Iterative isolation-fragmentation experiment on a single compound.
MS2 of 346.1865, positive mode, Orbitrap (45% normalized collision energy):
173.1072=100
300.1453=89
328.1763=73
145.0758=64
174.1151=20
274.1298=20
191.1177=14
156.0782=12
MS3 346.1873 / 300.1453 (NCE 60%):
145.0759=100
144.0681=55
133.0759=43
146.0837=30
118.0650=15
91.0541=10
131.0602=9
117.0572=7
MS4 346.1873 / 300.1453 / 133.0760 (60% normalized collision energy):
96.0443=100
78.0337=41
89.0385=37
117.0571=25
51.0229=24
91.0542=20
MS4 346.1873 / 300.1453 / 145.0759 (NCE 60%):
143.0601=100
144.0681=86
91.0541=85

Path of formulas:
C17H24N5O3+, minus C2H6O gives C15H18N5O2+, minus C7H9N3O2 gives C8H9N2+
C17H24N5O3+, minus C2H6O gives C15H18N5O2+, minus C6H9N3O2 gives C9H9N2+
{"adduct": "[M+H]+", "formula": "C17H23N5O3", "smiles": "OC1CCCN(c2cc(CNc3nc(OC)cc(OC)n3)ccn2)C1"}
